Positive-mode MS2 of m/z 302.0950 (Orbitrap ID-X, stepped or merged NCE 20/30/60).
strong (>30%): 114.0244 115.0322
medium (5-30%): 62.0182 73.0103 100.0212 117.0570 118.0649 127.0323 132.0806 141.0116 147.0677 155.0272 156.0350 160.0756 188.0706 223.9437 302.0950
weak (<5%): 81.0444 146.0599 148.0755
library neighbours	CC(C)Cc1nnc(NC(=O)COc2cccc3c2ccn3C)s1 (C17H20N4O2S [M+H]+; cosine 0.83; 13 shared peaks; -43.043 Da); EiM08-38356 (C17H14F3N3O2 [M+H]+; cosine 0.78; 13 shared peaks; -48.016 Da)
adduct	[M+H]+
formula	C15H15N3O2S
precursor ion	C15H16N3O2S+
fragments	188.0706 C11H10NO2+, 160.0756 C10H10NO+, 155.0272 C6H7N2OS+, 147.0677 C9H9NO+, 132.0806 C9H10N+, 127.0323 C5H7N2S+, 115.0322 C4H7N2S+, 114.0244 C4H6N2S+
smiles	Cc1cnc(NC(=O)COc2cccc3c2ccn3C)s1
